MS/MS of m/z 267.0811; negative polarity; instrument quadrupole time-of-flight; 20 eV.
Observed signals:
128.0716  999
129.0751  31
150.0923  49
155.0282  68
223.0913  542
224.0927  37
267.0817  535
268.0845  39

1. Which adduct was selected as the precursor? [M-H]-
2. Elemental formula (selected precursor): C12H15N2O3S-
3. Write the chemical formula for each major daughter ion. 223.0913 C11H15N2OS-; 155.0282 C6H7N2OS-; 150.0923 C9H12NO-; 128.0716 C6H10NO2-
4. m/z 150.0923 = C9H12NO-
5. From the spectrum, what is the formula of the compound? C12H16N2O3S
6. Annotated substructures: carboxylic acid; amide; piperidine; thiazole
7. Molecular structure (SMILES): O=C(O)C1CCCN(C(=O)CCc2nccs2)C1
